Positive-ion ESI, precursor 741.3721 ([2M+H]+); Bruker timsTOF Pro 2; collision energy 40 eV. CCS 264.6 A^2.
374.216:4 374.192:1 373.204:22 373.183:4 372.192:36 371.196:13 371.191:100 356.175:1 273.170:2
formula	C20H26N4OS
fragments	371.191 C20H27N4OS+
